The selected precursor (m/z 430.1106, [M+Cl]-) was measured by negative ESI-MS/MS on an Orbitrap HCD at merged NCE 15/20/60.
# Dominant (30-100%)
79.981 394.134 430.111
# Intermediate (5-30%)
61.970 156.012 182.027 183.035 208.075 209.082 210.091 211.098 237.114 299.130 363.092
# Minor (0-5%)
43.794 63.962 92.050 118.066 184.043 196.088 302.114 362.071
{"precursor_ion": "C20H21ClN5O2S-", "neutral_losses": "ClH (hydrogen chloride) to 394.134", "formula": "C20H21N5O2S", "smiles": "CC(Nc1nc(-c2cccnc2)nc2c1CCC2)c1cccc(S(N)(=O)=O)c1"}
